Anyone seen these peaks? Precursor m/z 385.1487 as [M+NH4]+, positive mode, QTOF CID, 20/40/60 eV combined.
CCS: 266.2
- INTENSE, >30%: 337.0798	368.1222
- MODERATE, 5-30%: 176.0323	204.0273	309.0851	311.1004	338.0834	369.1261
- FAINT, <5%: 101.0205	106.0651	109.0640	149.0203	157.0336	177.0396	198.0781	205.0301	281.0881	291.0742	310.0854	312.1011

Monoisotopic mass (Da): 367.1144. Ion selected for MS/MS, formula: C17H20F3N4O3+. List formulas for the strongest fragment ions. 368.1222 C17H17F3N3O3+; 337.0798 C16H12F3N2O3+; 309.0851 C15H12F3N2O2+; 204.0273 C8H5F3NO2+; 176.0323 C7H5F3NO+. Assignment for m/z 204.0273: C8H5F3NO2+. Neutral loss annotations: H3N (ammonia from the adduct) to 368.1222. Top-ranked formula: C17H16F3N3O3. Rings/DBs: 10. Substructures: amide; benzene ring; pyridine; trifluoromethyl. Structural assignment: CNC(=O)c1ccc(C)c(NC(=O)c2ccnc(OCC(F)(F)F)c2)c1. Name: N-[2-methyl-5-(methylcarbamoyl)phenyl]-2-(2,2,2-trifluoroethoxy)pyridine-4-carboxamide.
